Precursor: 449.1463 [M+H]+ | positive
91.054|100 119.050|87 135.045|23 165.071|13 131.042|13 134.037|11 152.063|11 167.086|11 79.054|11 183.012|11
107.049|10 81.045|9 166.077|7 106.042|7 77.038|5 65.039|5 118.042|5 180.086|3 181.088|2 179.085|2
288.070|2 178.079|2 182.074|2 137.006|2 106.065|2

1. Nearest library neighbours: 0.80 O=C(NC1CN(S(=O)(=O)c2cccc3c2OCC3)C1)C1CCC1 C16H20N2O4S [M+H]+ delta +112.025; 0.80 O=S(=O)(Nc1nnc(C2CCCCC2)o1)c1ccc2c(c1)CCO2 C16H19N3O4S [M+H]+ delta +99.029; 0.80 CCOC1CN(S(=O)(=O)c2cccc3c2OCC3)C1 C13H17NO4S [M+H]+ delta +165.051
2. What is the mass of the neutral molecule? 448.1381
3. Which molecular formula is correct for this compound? C21H22F2N4O3S
4. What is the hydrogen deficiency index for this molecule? 12
5. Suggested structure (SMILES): Cc1ccc(S(=O)(=O)NCc2ccccc2)cc1C(=O)N(C)Cc1nccn1C(F)F
6. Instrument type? Bruker timsTOF Pro 2
7. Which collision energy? 60 eV
8. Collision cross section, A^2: 201.7
